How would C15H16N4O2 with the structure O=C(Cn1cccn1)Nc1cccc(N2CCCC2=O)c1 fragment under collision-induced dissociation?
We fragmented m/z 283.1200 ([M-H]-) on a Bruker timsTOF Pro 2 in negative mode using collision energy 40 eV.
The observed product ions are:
67.0300|9.7 [C3H3N2-]
107.0252|24.2 [C5H3N2O-]
147.0934|3.5 [C9H11N2-]
157.0769|8.2 [C10H9N2-]
173.0722|58.4 [C10H9N2O-]
175.0881|100.0 [C10H11N2O-]
201.0679|24.4 [C11H9N2O2-]
201.0778|4.1
CCS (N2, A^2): 173.4
